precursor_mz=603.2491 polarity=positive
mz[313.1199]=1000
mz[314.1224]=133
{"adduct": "[2M+Na]+", "formula": "C12H22N2O4S", "instrument": "Bruker timsTOF Pro 2", "collision_energy": "40 eV", "ccs": "234.2"}
